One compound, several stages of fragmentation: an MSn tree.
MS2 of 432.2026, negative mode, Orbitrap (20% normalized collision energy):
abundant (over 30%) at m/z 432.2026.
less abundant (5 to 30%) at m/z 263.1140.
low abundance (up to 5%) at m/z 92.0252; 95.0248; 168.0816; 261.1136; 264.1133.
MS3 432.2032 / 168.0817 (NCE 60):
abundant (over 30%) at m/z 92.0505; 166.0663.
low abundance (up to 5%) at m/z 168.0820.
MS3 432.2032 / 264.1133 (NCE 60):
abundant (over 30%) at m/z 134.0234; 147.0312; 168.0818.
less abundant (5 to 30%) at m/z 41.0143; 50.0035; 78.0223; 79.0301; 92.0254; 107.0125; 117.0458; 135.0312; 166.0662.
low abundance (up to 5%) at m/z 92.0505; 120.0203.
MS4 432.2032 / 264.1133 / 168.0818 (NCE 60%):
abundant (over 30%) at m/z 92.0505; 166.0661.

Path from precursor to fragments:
C24H26N5O3-, minus C12H16N4O3 gives C12H10N-
C24H26N5O3-, minus C8H12N2O2 gives C16H14N3O-, minus C4H4N2O gives C12H10N-
Adduct	[M-H]-
Formula	C24H27N5O3
Class	Diazines / Pyrimidines and pyrimidine derivatives
Smiles	O=C(CCCCCCNC(=O)c1cnc(N(c2ccccc2)c2ccccc2)nc1)NO
